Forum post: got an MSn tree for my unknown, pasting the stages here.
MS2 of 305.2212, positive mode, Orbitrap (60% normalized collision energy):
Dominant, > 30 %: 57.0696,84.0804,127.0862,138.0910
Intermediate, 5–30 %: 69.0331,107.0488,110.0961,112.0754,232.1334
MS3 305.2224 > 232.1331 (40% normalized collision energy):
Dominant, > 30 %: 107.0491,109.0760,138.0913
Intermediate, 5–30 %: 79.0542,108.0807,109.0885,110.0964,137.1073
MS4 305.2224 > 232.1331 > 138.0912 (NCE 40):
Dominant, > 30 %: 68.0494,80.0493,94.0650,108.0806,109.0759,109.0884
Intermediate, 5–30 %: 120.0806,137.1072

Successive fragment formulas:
C18H29N2O2+ -(C4H11N)-> C14H18NO2+ -(C6H6O)-> C8H12NO+
Precursor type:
[M+H]+
Which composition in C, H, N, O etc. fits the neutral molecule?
C18H28N2O2
Output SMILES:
CC(C)(C)NC(=O)C1CCN(CCCOc2ccccc2)C1
